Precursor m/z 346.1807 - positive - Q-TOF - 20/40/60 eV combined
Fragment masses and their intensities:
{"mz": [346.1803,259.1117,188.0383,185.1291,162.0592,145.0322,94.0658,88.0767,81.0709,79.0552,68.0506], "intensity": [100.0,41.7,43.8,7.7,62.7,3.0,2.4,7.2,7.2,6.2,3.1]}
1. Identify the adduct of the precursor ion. [M+H]+
2. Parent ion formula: C15H28N3O4S+
3. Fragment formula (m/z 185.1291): C9H17N2O2+
4. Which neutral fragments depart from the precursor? C4H9NO (morpholine) to 259.1117
5. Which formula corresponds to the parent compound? C15H27N3O4S
6. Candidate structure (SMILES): C(=O)(NCC(C)(C)N1CCOCC1)N1CC2CCS(=O)(=O)C2C1
